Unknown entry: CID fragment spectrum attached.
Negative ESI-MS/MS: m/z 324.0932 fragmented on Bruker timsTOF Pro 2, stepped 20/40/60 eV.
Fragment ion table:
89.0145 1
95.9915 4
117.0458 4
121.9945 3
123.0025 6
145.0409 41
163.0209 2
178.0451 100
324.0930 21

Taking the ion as [M-H]-, the neutral mass is 324.0932 + 1.0073 = 325.1005 Da.
Against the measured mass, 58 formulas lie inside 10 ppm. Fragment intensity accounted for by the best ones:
C13H16FN5O2S -1.2 ppm, 100%
C8H17ClFN9S +1.4 ppm, 100%
C16H15N5OS +2.3 ppm, 100%
C14H20N3O2PS -2.8 ppm, 100%
C15H20ClN3OS -3.3 ppm, 100%
Equal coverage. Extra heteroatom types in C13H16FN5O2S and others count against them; C16H15N5OS stands (+2.3 ppm, RDBE 12).
Peak-by-peak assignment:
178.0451 C8H8N3S-, loss of C8H6N2O
145.0409 C8H5N2O-, loss of C8H9N3S
117.0458 C7H5N2-, loss of C9H9N3OS
Bond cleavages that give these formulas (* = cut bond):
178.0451 *Nc1nc(CC)nc2sccc12
145.0409 *Cc1ccc2[nH]c(=O)[nH]c2c1
Result: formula C16H15N5OS, SMILES CCc1nc(NCc2ccc3[nH]c(=O)[nH]c3c2)c2ccsc2n1
A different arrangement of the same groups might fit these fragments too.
